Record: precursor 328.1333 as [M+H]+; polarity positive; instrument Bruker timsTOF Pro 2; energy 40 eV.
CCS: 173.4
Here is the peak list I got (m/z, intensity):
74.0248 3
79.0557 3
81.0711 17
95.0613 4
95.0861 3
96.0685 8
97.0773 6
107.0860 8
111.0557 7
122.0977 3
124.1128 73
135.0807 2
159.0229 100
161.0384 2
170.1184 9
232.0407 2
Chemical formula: C14H21N3O4S
Structure, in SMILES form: Cc1n[nH]c(C)c1S(=O)(=O)N1C(C(=O)O)CC2CCCCC21
